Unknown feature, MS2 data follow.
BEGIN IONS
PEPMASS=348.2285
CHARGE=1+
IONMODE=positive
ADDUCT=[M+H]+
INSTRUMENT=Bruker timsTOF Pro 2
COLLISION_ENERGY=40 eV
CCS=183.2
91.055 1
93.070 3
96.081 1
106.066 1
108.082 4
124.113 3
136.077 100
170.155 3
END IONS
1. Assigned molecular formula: C19H29N3O3
2. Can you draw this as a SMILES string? CCOC1CC(N(C)C(=O)NCc2ccc(C)n(C)c2=O)C12CCC2
3. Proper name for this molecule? 1-[(1,6-dimethyl-2-oxo-1,2-dihydropyridin-3-yl)methyl]-3-{3-ethoxyspiro[3.3]heptan-1-yl}-3-methylurea
